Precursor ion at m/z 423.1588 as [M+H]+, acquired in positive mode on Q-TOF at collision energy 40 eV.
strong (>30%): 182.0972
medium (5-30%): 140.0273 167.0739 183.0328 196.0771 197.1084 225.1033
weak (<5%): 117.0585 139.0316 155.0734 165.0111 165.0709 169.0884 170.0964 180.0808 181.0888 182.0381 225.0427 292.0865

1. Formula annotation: C23H23ClN4O2
2. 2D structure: NC(=O)NC(CC(=O)N1CC=C(c2c[nH]c3ccccc23)CC1)c1ccccc1Cl
